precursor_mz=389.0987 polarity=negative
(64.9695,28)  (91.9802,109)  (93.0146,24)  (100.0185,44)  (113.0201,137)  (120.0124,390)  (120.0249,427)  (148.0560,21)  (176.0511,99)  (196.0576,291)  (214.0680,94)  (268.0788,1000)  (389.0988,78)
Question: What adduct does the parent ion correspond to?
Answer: [M-H]-
Question: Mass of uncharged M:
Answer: 390.1061
Question: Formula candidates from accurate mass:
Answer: C16H20F2N2O5S (-0.3 ppm), C14H19F5N2O3S (+6.0 ppm), C9H21Cl2FN10S (+7.0 ppm), C18H27ClO3S2 (-7.8 ppm); 171 CHNOPSFCl formulas within 10 ppm
Question: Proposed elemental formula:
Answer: C16H20F2N2O5S
Question: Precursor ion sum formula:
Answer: C16H19F2N2O5S-
Question: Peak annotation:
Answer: 268.0788 C13H12F2NO3-; 214.0680 C10H10F2NO2-; 196.0576 C10H8F2NO-; 120.0249 C7H3FN-; 120.0124 C3H6NO2S-; 91.9802 CH2NO2S-
Question: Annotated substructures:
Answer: carboxylic acid, amide, sulfonamide, benzene ring, aryl fluoride
Question: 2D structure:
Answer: C(c1cccc(F)c1F)N(CCC(=O)O)C(=O)CCN1CCCS1(=O)=O
Question: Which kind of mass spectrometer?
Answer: Bruker timsTOF Pro 2
Question: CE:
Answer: stepped 20/40/60 eV
Question: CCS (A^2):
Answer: 192.9
